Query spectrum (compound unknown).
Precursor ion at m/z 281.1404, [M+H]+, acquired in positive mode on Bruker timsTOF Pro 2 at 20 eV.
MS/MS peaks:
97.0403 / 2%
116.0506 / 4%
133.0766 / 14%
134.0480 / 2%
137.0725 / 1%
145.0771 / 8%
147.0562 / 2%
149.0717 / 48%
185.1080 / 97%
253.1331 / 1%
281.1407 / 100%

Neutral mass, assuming [M+H]+: 281.1404 - 1.0073 = 280.1331 Da.
Candidates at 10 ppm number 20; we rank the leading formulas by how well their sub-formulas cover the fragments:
C16H16N4O +2.5 ppm, 100%
C13H17FN4O2 -1.5 ppm, 99%
C14H21N2O2P -3.4 ppm, 99%
C13H20N4OS -9.5 ppm, 99%
Selected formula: C16H16N4O (error +2.5 ppm, RDBE 11).
Explaining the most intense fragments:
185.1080 C12H13N2+, loss of C4H4N2O
149.0717 C8H9N2O+, loss of C8H8N2
145.0771 C9H9N2+, loss of C7H8N2O
133.0766 C8H9N2+, loss of C8H8N2O
116.0506 C8H6N+, loss of C8H11N3O
The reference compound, N#Cc1ccccc1CN1CCCC1c1ccc(O)nn1, has the formula C16H16N4O.
